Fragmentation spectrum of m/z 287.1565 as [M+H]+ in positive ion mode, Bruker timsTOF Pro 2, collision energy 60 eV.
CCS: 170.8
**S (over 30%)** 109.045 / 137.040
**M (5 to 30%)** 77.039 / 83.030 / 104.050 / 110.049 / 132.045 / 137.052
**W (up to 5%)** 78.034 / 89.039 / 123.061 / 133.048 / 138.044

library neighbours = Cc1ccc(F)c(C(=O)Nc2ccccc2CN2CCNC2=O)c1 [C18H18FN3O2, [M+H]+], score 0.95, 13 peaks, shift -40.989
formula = C17H19FN2O
precursor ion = C17H20FN2O+
fragments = 137.040 C8H6FO+, 132.045 C8H6NO+, 109.045 C7H6F+, 77.039 C6H5+
diagnostic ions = 109.045 = fluorobenzyl; 77.039 = phenyl
smiles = CCNCc1ccccc1NC(=O)c1ccc(F)c(C)c1
name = N-{2-[(ethylamino)methyl]phenyl}-4-fluoro-3-methylbenzamide
